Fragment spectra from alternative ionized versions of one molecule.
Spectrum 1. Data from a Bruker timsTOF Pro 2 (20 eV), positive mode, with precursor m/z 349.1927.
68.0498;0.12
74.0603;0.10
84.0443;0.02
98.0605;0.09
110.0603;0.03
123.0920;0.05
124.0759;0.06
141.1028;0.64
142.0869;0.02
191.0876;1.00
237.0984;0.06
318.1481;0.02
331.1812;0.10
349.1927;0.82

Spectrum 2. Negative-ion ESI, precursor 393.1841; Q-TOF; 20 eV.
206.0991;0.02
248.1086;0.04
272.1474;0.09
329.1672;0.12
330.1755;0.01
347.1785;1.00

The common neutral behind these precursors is 348.1854 from 349.1927 as [M+H]+, 348.1859 from 393.1841 as [M+HCOO]-.
What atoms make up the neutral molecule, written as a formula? C19H25FN2O3. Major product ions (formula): from the [M+HCOO]- precursor, 347.1785 C19H24FN2O3-; 329.1672 C19H22FN2O2-; 272.1474 C17H19FNO-. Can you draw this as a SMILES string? CNC(=O)CC1CN(C(=O)c2ccc(F)c(CC=C(C)C)c2)CC1O.
